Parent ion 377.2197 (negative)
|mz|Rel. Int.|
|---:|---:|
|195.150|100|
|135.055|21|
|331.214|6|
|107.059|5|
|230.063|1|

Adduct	[M+HCOO]-
Formula	C18H28N4O2
Precursor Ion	C19H29N4O4-
Fragments	331.214 C18H27N4O2-; 195.150 C11H19N2O-; 135.055 C7H7N2O-
Neutral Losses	CH2O2 (formic acid from the adduct) to 331.214
Smiles	Cc1n[nH]c(C)c1CC(=O)N1CCCC(NC(=O)C2CCCC2)C1
Instrument	Bruker timsTOF Pro 2
Collision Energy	40 eV
Ccs	189.3
